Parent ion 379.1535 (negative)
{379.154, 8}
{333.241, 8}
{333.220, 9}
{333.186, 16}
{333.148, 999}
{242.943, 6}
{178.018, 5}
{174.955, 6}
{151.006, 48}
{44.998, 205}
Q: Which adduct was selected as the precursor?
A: [M+HCOO]-
Q: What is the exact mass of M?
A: 334.1560
Q: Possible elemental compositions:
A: C11H24F2N2O7 (+0.4 ppm), C17H23ClN4O (-2.2 ppm), C10H22F4N6S (-2.9 ppm), C12H25F3N2O3S (+4.5 ppm), C18H26N2S2 (+4.7 ppm); 24 CHNOPSFCl formulas within 5 ppm
Q: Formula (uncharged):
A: C17H23ClN4O
Q: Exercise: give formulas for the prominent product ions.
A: 333.148 C17H22ClN4O-
Q: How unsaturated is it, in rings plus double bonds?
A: 8
Q: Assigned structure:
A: CC(C)(C)CC(C)(C)NC(=O)c1cc(-n2cnnc2)ccc1Cl
Q: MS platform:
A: Orbitrap ID-X
Q: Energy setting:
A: 15% (normalized)
